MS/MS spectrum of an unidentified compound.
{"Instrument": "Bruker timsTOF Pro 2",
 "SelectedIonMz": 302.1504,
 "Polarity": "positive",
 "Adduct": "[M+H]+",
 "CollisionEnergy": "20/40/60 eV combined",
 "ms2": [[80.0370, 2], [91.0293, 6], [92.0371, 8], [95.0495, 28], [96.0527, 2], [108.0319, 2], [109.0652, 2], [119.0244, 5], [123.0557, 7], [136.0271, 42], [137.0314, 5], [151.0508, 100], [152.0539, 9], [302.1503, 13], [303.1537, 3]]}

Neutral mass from [M+H]+: 302.1504 - 1.0073 = 301.1431 Da.
Candidates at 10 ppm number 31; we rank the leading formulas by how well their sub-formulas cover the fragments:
C16H19N3O3 +1.6 ppm, 91%
C10H20N7O2P +5.0 ppm, 91%
C9H16FN9O2 +6.7 ppm, 91%
C13H20FN3O4 -2.2 ppm, 89%
Tie-break: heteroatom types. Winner C16H19N3O3 (+1.6 ppm, RDBE 9); runner-up C10H20N7O2P needs more element kinds.
Key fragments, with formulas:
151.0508 C7H7N2O2+, loss of C9H13NO
136.0271 C6H4N2O2+, loss of C10H16NO
123.0557 C6H7N2O+, loss of C10H13NO2
119.0244 C6H3N2O+, loss of C10H17NO2
95.0495 C6H7O+, loss of C10H13N3O2
92.0371 C5H4N2+, loss of C11H16NO3
91.0293 C5H3N2+, loss of C11H17NO3
Identified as COc1ncccc1NC(=O)N(Cc1ccc(C)o1)C1CC1 (molecular formula C16H19N3O3).
